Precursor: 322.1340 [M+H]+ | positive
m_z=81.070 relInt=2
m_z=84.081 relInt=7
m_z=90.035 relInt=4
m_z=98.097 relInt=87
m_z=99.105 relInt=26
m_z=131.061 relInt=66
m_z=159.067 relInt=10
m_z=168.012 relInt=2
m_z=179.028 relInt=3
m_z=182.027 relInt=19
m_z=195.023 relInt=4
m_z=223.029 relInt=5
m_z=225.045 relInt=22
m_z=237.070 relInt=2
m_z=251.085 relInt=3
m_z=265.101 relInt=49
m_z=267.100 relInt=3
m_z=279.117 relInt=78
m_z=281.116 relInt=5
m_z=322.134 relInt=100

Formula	C14H19N5O2S
Fragments	99.105 C6H13N+; 98.097 C6H12N+; 84.081 C5H10N+
Rdbe	8
Groups	sulfonamide, benzene ring
Name	N-ethyl-3-(1-methyl-1H-1,2,3,4-tetrazol-5-yl)-N-(2-methylprop-2-en-1-yl)benzene-1-sulfonamide
Smiles	C=C(C)CN(CC)S(=O)(=O)c1cccc(-c2nnnn2C)c1
Instrument	Bruker timsTOF Pro 2
Collision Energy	20 eV
Ccs	176.3
